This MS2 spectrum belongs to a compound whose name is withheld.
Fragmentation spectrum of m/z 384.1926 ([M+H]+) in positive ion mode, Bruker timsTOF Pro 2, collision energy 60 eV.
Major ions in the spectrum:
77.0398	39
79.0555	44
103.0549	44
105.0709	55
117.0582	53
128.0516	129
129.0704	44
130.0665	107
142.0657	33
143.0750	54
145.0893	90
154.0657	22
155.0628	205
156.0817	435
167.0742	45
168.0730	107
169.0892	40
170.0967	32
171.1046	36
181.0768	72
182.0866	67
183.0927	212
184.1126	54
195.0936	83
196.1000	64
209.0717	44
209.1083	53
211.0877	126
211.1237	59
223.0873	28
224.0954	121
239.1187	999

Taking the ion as [M+H]+, the neutral mass is 384.1926 - 1.0073 = 383.1853 Da.
Taking C21H25N3O4 from the 68 candidates at 10 ppm (+2.1 ppm error, RDBE 11).
Formulas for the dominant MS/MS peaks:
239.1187 C15H15N2O+, loss of C6H11NO3
211.0877 C13H11N2O+, loss of C8H15NO3
195.0936 C13H11N2+, loss of C8H15NO4
183.0927 C12H11N2+, loss of C9H15NO4
181.0768 C12H9N2+, loss of C9H17NO4
Assigned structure CCc1ccc(-n2nc(C(=O)N3CC(C)OC(C(=O)O)C3)c3c2CCC3)cc1; molecular formula C21H25N3O4.
